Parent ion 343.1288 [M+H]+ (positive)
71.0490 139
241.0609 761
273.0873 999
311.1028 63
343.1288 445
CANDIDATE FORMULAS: C18H18N2O5 (-0.1 ppm), C15H19FN2O6 (-3.5 ppm), C19H19FN2OS (+3.8 ppm); 38 CHNOPSFCl formulas within 5 ppm
FORMULA: C18H18N2O5
SMILES: COC(=O)c1ccccc1NC(=O)c1ccnc(OC2CCOC2)c1
INSTRUMENT: Orbitrap ID-X
COLLISION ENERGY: NCE 20%
